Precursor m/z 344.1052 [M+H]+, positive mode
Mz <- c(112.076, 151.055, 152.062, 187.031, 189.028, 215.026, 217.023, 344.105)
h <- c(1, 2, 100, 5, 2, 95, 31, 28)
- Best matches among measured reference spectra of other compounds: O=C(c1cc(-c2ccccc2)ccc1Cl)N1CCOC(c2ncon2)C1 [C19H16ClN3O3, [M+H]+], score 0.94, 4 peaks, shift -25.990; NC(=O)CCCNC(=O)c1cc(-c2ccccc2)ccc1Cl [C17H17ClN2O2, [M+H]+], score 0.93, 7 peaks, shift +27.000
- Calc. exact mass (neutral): 343.0975
- Formula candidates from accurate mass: C10H11F6N7 (-0.3 ppm), C11H18N7O2PS (-0.3 ppm), C19H18ClNO3 (+1.2 ppm), C10H22N3O6PS (+3.6 ppm), C12H20F2NO6P (-5.0 ppm); 80 CHNOPSFCl formulas within 10 ppm
- Based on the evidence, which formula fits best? C19H18ClNO3
- What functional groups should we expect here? carboxylic acid, amide, benzene ring, piperidine, aryl chloride
- Top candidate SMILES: c1ccc(-c2ccc(Cl)c(C(=O)N3CCC(C(=O)O)CC3)c2)cc1
- Which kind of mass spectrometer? Bruker timsTOF Pro 2
- Which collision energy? 20/40/60 eV combined
- Collision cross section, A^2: 182.2
